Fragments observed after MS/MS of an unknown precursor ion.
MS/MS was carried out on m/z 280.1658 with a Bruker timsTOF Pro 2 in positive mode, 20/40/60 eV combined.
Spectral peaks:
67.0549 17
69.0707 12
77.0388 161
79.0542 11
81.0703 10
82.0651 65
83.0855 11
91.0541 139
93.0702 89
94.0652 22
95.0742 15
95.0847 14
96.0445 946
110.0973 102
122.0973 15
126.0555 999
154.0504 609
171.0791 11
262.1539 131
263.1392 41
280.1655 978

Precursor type [M+H]+; M(neutral) = 280.1658 - 1.0073 = 279.1585 Da.
11 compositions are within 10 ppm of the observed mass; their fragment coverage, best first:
C14H21N3O3 +0.8 ppm, 100%
C8H22N7O2P +4.5 ppm, 91%
C9H22ClN7O +3.9 ppm, 60%
C12H20F3N3O +9.6 ppm, 44%
C12H23F2N3S +1.6 ppm, 30%
With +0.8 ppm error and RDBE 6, C14H21N3O3 fits the fragments better than the alternatives.
Assigned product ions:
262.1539 C14H20N3O2+, loss of water (H2O)
154.0504 C7H8NO3+, loss of C7H14N2
126.0555 C6H8NO2+, loss of C8H14N2O
110.0973 C7H12N+, loss of C7H10N2O3
96.0445 C5H6NO+, loss of C9H16N2O2
91.0541 C7H7+, loss of C7H15N3O3
77.0388 C6H5+, loss of C8H17N3O3
Spectrum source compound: Cc1cc(COCC(=O)NC2CC(N)C23CCC3)no1, C14H21N3O3.
